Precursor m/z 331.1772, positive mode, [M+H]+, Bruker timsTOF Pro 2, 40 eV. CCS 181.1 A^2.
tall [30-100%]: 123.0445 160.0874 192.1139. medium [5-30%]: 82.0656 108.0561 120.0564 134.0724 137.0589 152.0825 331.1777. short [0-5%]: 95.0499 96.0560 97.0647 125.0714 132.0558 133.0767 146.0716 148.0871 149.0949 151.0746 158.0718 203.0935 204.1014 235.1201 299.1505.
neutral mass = 330.1692
fragments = 192.1139 C10H14N3O+, 160.0874 C9H10N3+, 152.0825 C7H10N3O+, 123.0445 C7H7O2+, 120.0564 C6H6N3+
formula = C17H22N4O3
rdbe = 9
groups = amide; methoxy; aniline nitrogen; pyrrolidine; furan; pyrimidine
smiles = CCc1ccoc1C(=O)NCC1CC(OC)CN1c1ccncn1
